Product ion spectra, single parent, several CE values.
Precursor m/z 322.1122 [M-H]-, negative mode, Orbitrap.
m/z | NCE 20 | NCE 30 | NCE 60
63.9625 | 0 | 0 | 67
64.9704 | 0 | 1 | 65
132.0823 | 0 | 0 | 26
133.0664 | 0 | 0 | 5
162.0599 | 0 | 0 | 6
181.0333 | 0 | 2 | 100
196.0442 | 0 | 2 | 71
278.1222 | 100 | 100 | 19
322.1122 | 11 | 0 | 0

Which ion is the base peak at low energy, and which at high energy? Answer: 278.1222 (C15H20NO2S-) and 181.0333 (C9H9O2S-), respectively.
Identify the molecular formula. C16H21NO4S. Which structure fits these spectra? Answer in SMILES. O=C(O)CC1CCCCN1S(=O)(=O)c1ccc2c(c1)CCC2.
